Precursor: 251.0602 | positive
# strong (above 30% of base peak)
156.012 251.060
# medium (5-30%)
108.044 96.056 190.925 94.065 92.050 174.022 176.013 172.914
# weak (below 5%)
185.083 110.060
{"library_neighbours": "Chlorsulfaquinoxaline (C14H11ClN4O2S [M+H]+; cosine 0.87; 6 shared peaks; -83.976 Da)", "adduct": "[M+H]+", "formula": "C10H10N4O2S", "smiles": "Nc1ccc(S(=O)(=O)Nc2ncccn2)cc1", "name": "sulfadiazine", "instrument": "Orbitrap ID-X", "collision_energy": "NCE 20%"}
